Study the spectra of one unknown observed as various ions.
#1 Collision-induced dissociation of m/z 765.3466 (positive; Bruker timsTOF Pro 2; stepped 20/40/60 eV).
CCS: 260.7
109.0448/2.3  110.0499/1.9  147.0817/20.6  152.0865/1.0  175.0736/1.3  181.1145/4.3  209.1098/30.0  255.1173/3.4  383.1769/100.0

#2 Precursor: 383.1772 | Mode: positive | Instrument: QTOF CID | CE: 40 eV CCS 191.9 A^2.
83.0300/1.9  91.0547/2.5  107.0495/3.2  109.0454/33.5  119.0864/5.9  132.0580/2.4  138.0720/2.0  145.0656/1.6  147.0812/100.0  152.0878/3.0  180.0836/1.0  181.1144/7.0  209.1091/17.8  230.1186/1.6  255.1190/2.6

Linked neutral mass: 382.1697 from 765.3466 as [2M+H]+, 382.1699 from 383.1772 as [M+H]+
What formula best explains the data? C22H23FN2O3. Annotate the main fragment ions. from the [M+H]+ precursor, 209.1091 C11H14FN2O+, 181.1144 C10H14FN2+, 152.0878 C9H11FN+, 109.0454 C7H6F+, 107.0495 C7H7O+. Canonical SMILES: c1ccc(O)c2c1C(C(=O)N1CCN(Cc3cccc(F)c3)C(=O)C1)CCC2.
